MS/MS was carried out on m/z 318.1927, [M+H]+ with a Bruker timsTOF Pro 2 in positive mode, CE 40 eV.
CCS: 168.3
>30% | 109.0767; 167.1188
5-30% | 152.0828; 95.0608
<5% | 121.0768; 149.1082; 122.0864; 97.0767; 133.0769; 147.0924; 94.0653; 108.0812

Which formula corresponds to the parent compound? C16H23N5O2. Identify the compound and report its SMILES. Cc1cc(CNC(=O)C2CCCOC2c2ccnn2C)n(C)n1.
